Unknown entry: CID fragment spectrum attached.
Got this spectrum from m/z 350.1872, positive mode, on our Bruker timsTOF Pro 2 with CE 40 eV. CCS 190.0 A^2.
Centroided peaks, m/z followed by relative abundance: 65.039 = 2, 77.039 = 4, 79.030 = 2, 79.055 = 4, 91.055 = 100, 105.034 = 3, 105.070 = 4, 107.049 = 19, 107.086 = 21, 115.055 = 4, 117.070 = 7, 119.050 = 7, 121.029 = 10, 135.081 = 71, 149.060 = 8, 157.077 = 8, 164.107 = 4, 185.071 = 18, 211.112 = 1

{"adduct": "[M+H]+", "formula": "C21H23N3O2", "smiles": "CCOc1ccccc1CN(C)C(=O)c1ccc(Cn2cccn2)cc1"}
